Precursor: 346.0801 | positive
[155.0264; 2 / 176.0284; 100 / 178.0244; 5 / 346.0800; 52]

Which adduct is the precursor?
[M+H]+
Which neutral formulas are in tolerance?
C10H18F2N3O4PS (+1.3 ppm), C15H15N5OS2 (+3.0 ppm), C12H8F5N7 (-9.6 ppm); 96 CHNOPSFCl formulas within 10 ppm
Which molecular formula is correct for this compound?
C15H15N5OS2
Molecular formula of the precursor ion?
C15H16N5OS2+
Exercise: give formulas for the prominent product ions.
176.0284 C8H6N3S+
Which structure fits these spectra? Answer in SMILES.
CCCc1cc(O)nc(SCc2csc(-c3ncccn3)n2)n1
Instrument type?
Bruker timsTOF Pro 2
Which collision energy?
20 eV
Collision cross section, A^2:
174.4
